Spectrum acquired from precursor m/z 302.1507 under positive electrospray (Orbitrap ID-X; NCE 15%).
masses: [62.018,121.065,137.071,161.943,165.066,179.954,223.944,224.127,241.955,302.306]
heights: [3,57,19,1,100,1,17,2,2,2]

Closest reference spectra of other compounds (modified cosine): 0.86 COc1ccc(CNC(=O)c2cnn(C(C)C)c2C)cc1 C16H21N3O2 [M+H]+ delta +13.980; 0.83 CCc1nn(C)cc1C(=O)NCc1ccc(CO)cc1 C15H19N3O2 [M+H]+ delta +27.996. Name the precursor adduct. [M+H]+. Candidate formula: C16H19N3O3. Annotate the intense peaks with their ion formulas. 165.066 C8H9N2O2+; 137.071 C7H9N2O+; 121.065 C8H9O+. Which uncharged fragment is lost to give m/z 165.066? C8H11NO. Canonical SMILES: COc1ccc(CNC(=O)C(C)n2nc(C)ccc2=O)cc1.
